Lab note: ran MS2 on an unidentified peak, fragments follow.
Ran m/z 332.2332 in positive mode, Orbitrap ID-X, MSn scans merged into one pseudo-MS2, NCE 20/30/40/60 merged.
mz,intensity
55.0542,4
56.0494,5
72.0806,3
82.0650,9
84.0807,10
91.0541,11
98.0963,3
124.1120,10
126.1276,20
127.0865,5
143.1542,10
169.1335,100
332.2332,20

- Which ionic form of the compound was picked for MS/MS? [M+H]+
- Composition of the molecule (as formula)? C19H29N3O2
- Report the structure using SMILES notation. CCCN1CCC(CNC(=O)NC(C)C2COc3ccccc32)C1
